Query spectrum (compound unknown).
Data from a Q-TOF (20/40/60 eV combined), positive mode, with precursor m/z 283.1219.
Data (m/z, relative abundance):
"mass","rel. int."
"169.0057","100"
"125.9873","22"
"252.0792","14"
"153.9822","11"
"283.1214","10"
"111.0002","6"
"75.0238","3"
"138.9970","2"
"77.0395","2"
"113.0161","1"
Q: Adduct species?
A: [M+H]+
Q: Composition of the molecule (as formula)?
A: C14H19ClN2O2
Q: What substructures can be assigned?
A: amide, methoxy, secondary amine, benzene ring, piperidine, aryl chloride
Q: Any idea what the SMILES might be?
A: CNC1CCCN(C(=O)c2c(Cl)cccc2OC)C1
Q: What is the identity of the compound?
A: 1-(2-chloro-6-methoxybenzoyl)-N-methylpiperidin-3-amine
